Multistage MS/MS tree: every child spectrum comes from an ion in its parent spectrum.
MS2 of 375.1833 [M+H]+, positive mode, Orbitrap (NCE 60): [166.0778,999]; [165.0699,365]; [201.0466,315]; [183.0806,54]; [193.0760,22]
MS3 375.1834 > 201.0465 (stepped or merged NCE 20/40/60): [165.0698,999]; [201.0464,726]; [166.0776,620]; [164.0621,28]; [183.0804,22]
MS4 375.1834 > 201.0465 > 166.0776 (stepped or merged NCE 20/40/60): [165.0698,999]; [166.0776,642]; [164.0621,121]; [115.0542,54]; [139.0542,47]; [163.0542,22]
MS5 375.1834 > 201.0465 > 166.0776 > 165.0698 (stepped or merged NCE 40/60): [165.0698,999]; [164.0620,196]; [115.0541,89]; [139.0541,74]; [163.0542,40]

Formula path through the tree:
C21H28ClN2O2+ -(C8H18N2O2)-> C13H10Cl+ -(Cl)-> C13H10+ -(H)-> C13H9+
FORMULA: C21H27ClN2O2
SMILES: OCCOCCN1CCN(C(c2ccccc2)c2ccc(Cl)cc2)CC1
NAME: hydroxyzine
